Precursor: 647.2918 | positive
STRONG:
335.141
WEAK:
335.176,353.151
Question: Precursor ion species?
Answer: [2M+Na]+
Question: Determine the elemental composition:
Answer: C15H24N2O3S
Question: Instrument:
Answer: Bruker timsTOF Pro 2
Question: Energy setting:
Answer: 60 eV
Question: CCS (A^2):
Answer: 261.2
